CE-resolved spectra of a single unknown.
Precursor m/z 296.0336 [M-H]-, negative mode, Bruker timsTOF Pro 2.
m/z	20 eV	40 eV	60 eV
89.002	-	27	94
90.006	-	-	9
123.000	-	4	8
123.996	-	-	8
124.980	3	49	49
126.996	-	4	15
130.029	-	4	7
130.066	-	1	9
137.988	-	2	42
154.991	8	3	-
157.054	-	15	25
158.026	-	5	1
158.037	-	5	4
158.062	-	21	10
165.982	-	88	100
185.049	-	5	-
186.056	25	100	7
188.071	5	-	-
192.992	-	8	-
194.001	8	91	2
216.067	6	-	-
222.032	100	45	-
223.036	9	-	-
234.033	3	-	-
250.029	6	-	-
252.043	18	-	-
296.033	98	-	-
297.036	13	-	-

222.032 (C11H9ClNO2-) is most intense at low collision energy but is overtaken by 165.982 (C8H3ClO2-) at high collision energy.
Annotated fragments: 252.043 C12H11ClNO3-, 222.032 C11H9ClNO2-, 194.001 C9H5ClNO2-, 186.056 C11H8NO2-, 165.982 C8H3ClO2-, 158.062 C10H8NO-, 157.054 C10H7NO-, 137.988 C7H3ClO-. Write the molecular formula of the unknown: C13H12ClNO5. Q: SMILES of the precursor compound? O=C(O)C1CCCN1C(=O)c1cc(Cl)c2c(c1)OCO2.
